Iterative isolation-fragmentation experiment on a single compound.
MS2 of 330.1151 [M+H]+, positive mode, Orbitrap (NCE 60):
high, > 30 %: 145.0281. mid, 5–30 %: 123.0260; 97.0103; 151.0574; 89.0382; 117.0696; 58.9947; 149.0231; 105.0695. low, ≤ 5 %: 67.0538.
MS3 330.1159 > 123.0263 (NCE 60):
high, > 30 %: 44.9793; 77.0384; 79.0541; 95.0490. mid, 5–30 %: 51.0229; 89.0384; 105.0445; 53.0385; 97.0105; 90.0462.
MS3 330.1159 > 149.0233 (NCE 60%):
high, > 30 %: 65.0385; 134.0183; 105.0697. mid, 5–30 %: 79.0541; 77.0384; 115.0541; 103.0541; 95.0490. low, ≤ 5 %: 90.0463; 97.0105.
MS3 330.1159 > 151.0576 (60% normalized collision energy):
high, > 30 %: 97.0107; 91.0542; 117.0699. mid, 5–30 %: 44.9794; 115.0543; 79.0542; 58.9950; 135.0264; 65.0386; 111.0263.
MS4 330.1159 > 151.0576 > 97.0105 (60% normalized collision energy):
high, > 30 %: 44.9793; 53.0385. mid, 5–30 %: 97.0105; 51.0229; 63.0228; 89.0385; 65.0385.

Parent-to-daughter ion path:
C18H20NO3S+ -(C11H13NO3)-> C7H7S+
C18H20NO3S+ -(C9H9NO3)-> C9H11S+ -(C4H6)-> C5H5S+
Question: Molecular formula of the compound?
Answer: C18H19NO3S
Question: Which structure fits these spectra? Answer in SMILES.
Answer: O=C(NCCC(CCO)c1cccs1)c1cc2ccccc2o1
